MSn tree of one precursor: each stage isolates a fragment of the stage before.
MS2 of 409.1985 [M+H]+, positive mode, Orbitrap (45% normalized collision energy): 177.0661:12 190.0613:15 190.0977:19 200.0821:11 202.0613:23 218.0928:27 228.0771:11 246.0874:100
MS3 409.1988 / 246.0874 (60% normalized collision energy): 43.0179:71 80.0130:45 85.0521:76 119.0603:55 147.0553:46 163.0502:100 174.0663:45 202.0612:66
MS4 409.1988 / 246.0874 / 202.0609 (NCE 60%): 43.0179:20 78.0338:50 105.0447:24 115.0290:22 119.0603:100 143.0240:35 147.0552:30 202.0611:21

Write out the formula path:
C21H25N6O3+, minus C9H13N3 gives C12H12N3O3+, minus C2H4O gives C10H8N3O2+
Neutral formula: C21H24N6O3
What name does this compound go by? 4-{6-METHYL-5-[4-(PYRIDIN-2-YL)PIPERAZINE-1-CARBONYL]FURO[2,3-D]PYRIMIDIN-4-YL}MORPHOLINE
Structure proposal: C1CN(c2ncnc3oc(C)c(C(=O)N4CCN(c5ccccn5)CC4)c23)CCO1
